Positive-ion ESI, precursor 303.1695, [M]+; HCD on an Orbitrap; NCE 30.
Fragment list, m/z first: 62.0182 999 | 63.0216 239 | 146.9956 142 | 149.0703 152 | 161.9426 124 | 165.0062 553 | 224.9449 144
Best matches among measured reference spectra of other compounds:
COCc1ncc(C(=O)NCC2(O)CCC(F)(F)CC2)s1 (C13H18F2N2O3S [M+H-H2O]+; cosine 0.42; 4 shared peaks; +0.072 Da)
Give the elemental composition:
C15H21N5O2
What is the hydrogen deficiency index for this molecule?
8
